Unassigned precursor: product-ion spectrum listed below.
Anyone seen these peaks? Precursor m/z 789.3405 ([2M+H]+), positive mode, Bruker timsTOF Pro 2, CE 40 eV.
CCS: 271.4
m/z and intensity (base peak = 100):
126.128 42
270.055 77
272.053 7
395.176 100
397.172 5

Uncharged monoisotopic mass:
394.1675
Write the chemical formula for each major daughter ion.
126.128 C8H16N+
Peak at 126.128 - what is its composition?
C8H16N+
So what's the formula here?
C18H26N4O4S
What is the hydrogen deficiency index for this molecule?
8
Candidate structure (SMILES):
CS(=O)(=O)N1CCc2c(ncn(CC(=O)N(C3CCCC3)C3CC3)c2=O)C1
Chemical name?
N-cyclopentyl-N-cyclopropyl-2-{7-methanesulfonyl-4-oxo-3H,4H,5H,6H,7H,8H-pyrido[3,4-d]pyrimidin-3-yl}acetamide
